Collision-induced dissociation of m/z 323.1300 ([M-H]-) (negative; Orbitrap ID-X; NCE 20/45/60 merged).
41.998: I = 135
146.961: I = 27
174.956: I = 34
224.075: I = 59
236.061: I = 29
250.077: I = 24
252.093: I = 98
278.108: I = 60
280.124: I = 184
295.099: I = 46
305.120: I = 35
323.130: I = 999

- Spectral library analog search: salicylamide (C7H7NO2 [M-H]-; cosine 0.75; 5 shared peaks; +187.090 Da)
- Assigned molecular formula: C18H17FN4O
- Major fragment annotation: 280.124 C17H15FN3-; 278.108 C17H13FN3-; 252.093 C15H11FN3-; 224.075 C14H9FN2-; 41.998 CNO-
- Diagnostic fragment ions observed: 41.998 = cyanate
- 2D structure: NC(=O)c1cccc2[nH]c(-c3ccc(C4CCCN4)cc3F)nc12
